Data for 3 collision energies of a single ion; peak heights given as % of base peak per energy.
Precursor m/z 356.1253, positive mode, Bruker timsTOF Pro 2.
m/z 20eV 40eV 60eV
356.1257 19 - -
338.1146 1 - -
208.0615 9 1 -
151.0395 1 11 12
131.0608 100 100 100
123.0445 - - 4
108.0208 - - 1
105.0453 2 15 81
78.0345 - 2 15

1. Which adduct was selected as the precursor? [M+H]+
2. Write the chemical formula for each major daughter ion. 151.0395 C8H7O3+, 131.0608 C8H7N2+
3. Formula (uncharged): C18H17N3O5
4. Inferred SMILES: COc1cc(C(=O)OCc2cn3ccccc3n2)ccc1OCC(N)=O
5. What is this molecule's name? {imidazo[1,2-a]pyridin-2-yl}methyl 4-(carbamoylmethoxy)-3-methoxybenzoate
